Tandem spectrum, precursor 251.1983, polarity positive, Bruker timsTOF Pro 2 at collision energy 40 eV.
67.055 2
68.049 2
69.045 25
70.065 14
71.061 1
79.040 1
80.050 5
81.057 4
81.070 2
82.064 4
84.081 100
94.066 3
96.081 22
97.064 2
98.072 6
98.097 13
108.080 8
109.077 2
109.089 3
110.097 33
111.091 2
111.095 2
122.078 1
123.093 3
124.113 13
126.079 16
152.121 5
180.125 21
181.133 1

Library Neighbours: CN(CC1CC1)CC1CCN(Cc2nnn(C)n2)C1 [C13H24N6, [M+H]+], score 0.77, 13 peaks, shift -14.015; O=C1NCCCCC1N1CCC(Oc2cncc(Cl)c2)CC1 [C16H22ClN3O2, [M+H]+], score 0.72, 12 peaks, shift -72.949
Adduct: [M+H]+
Formula: C12H22N6
Precursor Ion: C12H23N6+
Fragments: 110.097 C7H12N+, 96.081 C6H10N+, 84.081 C5H10N+
Diagnostic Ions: 84.081 = tetrahydropyridinium (piperidine type); 70.065 = pyrrolinium (proline/pyrrolidine immonium)
Smiles: Cn1nnc(CN2CCC(N3CCCC3)CC2)n1
